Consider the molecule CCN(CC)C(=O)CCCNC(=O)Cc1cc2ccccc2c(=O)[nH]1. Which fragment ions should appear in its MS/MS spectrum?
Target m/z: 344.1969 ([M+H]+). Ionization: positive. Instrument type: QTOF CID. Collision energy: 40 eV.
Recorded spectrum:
74.097:2[C4H12N+] 86.061:4[C4H8NO+] 100.076:8[C5H10NO+] 131.050:8 142.123:100[C8H16NO+] 158.060:83[C10H8NO+] 185.072:3[C11H9N2O+] 186.056:65[C11H8NO2+]
Collision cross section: 178.6
